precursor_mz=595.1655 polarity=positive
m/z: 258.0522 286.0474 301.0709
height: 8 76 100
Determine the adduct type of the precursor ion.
[M+H]+
Neutral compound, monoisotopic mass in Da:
594.1585
Q: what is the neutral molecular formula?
C27H30O15
Structure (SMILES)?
COc1cc(-c2cc(=O)c3c(O)cc(OC4OC(CO)C(O)C(O)C4OC4OCC(O)(CO)C4O)cc3o2)ccc1O
Name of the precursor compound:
3'-Methoxyapiin
Taxa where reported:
Apium graveolens
MS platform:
Orbitrap ID-X
CE:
60% (normalized)
